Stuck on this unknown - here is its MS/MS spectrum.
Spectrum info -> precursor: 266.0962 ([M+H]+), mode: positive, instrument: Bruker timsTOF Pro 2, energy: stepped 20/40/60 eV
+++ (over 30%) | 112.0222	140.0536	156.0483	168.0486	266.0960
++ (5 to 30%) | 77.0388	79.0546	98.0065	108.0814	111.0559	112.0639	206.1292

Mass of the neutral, [M+H]+ basis: 266.0962 - 1.0073 = 265.0889 Da
A 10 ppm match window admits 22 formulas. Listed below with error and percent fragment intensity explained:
C12H15N3O2S +1.6 ppm, 100%
C9H16FN3O3S -2.7 ppm, 100%
C10H20NO3PS -4.6 ppm, 87%
C7H16ClN7S +4.8 ppm, 87%
C11H20ClNO2S -5.3 ppm, 73%
Equal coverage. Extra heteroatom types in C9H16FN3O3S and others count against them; C12H15N3O2S stands (+1.6 ppm, RDBE 7).
Assigned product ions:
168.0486 C8H10NOS+, loss of C4H6N2O
156.0483 C7H10NOS+, loss of C5H6N2O
140.0536 C7H10NS+, loss of C5H6N2O2
112.0639 C5H8N2O+, loss of C7H8NOS
112.0222 C5H6NS+, loss of C7H10N2O2
111.0559 C5H7N2O+, loss of C7H9NOS
98.0065 C4H4NS+, loss of C8H12N2O2
Structure: CCc1noc(Cn2c3c(sc2=O)CCCC3)n1 (C12H15N3O2S).
